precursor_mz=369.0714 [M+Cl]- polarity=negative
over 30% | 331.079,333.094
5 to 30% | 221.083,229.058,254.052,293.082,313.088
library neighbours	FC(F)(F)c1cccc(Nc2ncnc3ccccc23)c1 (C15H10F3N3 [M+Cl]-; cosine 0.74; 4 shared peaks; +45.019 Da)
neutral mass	334.1030
formula	C19H12F2N4
precursor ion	C19H12ClF2N4-
fragments	333.094 C19H11F2N4-; 313.088 C19H10FN4-; 221.083 C13H9N4-
smiles	Fc1ccc(Nc2nc(-c3ccncc3)nc3ccccc23)cc1F
instrument	Orbitrap ID-X
collision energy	NCE 60%
